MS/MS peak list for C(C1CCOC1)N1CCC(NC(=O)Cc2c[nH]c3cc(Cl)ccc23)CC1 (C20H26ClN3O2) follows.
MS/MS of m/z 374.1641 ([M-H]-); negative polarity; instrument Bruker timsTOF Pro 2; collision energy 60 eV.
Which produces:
```text
- 78.043 (0.03)
- 128.050 (0.26) [C9H6N-]
- 143.130 (0.57) [C8H17NO-]
- 162.013 (0.53)
- 164.028 (1.00) [C9H7ClN-]
- 236.044 (0.03)
- 237.054 (0.03)
- 247.994 (0.03)
- 374.163 (0.24) [C20H25ClN3O2-]
```
CCS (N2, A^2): 198.6
